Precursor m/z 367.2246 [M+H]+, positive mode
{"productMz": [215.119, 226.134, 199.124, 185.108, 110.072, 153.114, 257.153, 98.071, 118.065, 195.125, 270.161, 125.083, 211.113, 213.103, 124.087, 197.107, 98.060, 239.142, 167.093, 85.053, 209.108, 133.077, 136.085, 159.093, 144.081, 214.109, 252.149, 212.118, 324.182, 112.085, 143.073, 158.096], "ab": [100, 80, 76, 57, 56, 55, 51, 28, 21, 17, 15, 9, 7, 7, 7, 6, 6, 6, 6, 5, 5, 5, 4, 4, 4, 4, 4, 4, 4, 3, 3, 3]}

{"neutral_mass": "366.2168", "formula": "C20H26N6O", "fragments": "257.153 C13H17N6+; 226.134 C14H16N3+; 215.119 C13H15N2O+; 199.124 C13H15N2+; 185.108 C12H13N2+; 153.114 C7H13N4+; 110.072 C5H8N3+; 98.071 C4H8N3+", "smiles": "CCc1nc(CN2CCOCC2c2c(C)nn(-c3ccccc3)c2C)n[nH]1", "instrument": "Bruker timsTOF Pro 2", "collision_energy": "40 eV", "ccs": "191.4"}
